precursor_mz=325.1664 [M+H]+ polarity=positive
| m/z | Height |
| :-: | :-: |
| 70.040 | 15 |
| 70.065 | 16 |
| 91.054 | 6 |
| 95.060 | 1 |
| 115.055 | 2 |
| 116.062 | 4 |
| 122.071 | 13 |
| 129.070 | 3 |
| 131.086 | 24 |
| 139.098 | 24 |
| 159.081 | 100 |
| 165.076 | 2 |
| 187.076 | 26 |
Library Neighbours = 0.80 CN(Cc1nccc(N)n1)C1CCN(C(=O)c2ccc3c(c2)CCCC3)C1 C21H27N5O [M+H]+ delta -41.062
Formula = C18H20N4O2
Fragments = 187.076 C12H11O2+, 159.081 C11H11O+, 139.098 C6H11N4+, 131.086 C10H11+, 122.071 C6H8N3+, 116.062 C9H8+, 70.065 C4H8N+, 70.040 C2H4N3+
Diagnostic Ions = 70.065 = pyrrolinium (proline/pyrrolidine immonium)
Groups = amide, benzene ring, pyrrolidine, furan
Smiles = Cc1ccc2c(CC(=O)N3CCCC3c3nc[nH]n3)coc2c1C
Name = 2-(6,7-dimethyl-1-benzofuran-3-yl)-1-[(2R)-2-(1H-1,2,4-triazol-3-yl)pyrrolidin-1-yl]ethan-1-one
Instrument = Bruker timsTOF Pro 2
Collision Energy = 40 eV
Ccs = 178.2
